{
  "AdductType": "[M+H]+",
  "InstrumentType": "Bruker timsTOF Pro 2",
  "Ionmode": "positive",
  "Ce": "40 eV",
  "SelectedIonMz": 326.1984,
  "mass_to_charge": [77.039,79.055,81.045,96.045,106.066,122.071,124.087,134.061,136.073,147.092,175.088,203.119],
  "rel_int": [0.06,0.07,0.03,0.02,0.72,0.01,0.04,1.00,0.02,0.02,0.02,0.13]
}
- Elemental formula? C18H23N5O
- Anyone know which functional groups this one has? amide; tertiary amine; pyridine; pyrrolidine; pyrimidine
- Exam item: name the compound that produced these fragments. 1-(2,6-dimethylpyridine-3-carbonyl)-N-methyl-N-[(pyrimidin-2-yl)methyl]pyrrolidin-3-amine
- Can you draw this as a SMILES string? Cc1ccc(C(=O)N2CCC(N(C)Cc3ncccn3)C2)c(C)n1
